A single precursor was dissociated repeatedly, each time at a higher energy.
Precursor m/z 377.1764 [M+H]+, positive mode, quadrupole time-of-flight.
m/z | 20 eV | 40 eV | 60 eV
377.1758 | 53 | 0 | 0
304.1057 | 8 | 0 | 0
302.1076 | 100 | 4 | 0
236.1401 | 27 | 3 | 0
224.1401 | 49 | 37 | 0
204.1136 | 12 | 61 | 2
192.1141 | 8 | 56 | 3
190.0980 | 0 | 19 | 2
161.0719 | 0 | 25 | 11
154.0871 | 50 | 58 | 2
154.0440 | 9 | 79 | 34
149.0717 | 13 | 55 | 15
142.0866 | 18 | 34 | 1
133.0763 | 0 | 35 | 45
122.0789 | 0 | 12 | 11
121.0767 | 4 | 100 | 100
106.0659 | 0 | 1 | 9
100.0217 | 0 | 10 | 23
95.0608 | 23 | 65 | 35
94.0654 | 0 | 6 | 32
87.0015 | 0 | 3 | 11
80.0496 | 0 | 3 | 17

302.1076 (C14H16N5OS+) dominates at low energy and 121.0767 (C7H9N2+) at high energy.
Main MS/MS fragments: 302.1076 C14H16N5OS+; 236.1401 C12H18N3O2+; 224.1401 C11H18N3O2+; 204.1136 C11H14N3O+; 192.1141 C10H14N3O+; 190.0980 C10H12N3O+; 161.0719 C9H9N2O+; 154.0871 C8H12NO2+
Write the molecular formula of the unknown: C17H24N6O2S
Report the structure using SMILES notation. Cn1cc(C2C(CNc3nc(C4CC4)ns3)CC(=O)N2CCOC)cn1
